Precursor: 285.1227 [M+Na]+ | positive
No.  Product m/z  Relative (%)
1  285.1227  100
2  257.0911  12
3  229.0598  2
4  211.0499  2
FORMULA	C12H23O4P
PRECURSOR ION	C12H23NaO4P+
NEUTRAL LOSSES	C2H4 (ethylene) to 257.0911
RDBE	2
GROUPS	ketone
SMILES	CCOP(=O)(CC(=O)C1CCCCC1)OCC
INSTRUMENT	Orbitrap ID-X
COLLISION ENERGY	NCE 30
